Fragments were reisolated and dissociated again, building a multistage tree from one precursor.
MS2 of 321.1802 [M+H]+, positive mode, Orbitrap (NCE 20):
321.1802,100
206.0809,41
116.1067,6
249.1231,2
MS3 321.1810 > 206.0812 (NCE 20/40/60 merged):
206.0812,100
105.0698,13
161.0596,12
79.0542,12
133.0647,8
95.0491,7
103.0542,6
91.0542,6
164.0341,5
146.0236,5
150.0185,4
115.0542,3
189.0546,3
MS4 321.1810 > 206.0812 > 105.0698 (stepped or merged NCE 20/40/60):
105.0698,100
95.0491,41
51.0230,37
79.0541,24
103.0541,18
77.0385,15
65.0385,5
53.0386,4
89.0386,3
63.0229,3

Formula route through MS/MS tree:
C17H25N2O4+ -(C6H13NO)-> C11H12NO3+ -(C3H3NO3)-> C8H9+
Give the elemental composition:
C17H24N2O4
Proposed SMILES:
C1CN(C(=O)c2coc3c2C(=O)NCC(C)(C)C3)C(C)CCO1
